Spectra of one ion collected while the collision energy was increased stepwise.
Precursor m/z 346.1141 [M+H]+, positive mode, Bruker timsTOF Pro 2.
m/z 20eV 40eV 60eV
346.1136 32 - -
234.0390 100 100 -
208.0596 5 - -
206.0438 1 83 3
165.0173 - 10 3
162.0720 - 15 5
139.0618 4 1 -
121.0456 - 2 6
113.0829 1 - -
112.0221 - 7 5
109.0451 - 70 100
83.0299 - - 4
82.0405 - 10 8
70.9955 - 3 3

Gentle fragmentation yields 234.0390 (C12H9FNOS+) as the main ion, while stronger fragmentation makes 109.0451 (C7H6F+) the main ion.
{"formula": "C16H16FN5OS", "smiles": "Cc1nc(Cc2ccc(F)cc2)sc1C(=O)N(C)Cc1nnc[nH]1"}
